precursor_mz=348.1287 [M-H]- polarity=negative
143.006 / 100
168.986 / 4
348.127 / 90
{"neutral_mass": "349.1357", "candidate_formulas": "C18H21ClFN3O (+0.7 ppm), C16H26ClFNO2P (-4.0 ppm), C17H26Cl2FNO (-4.5 ppm); 30 CHNOPSFCl formulas within 5 ppm", "formula": "C18H21ClFN3O", "precursor_ion": "C18H20ClFN3O-", "fragments": "143.006 C7H5ClF-", "smiles": "Cc1cc(NC(=O)Cc2ccc(F)c(Cl)c2)n(C2CCCCC2)n1", "instrument": "Orbitrap ID-X", "collision_energy": "merged NCE 20/30/60"}
